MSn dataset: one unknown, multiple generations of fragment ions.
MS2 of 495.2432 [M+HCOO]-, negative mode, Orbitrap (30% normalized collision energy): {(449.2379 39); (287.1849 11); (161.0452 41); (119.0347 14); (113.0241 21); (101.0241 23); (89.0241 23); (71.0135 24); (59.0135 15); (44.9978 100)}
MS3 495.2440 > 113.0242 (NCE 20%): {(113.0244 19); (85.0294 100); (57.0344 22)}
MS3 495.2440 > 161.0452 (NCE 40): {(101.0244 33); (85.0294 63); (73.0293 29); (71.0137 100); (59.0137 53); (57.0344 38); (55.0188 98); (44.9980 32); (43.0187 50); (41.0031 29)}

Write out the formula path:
C22H39O12- -(C17H34O9)-> C5H5O3-
C22H39O12- -(C16H30O7)-> C6H9O5-
1. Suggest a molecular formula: C21H38O10
2. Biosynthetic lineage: Terpenoids / Sesquiterpenoids / Guaiane sesquiterpenoids
3. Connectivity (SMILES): CC(C)(OC1OC(CO)C(O)C(O)C1O)C1CCC(O)(CO)C2CC(O)C(C)(O)C2C1
4. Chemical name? Atractyloside B
